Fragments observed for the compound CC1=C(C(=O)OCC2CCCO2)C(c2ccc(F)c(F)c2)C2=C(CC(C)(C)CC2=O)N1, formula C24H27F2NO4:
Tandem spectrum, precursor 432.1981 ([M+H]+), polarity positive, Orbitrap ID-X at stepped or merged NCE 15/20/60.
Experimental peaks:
228.0486 : 9
234.1120 : 3 C13H16NO3+
246.0723 : 14 C14H10F2NO+
254.0609 : 3 C15H9FNO2+
274.0674 : 17 C15H10F2NO2+
310.1236 : 8 C19H17FNO2+
328.1140 : 4 C19H16F2NO2+
330.1297 : 100 C19H18F2NO2+
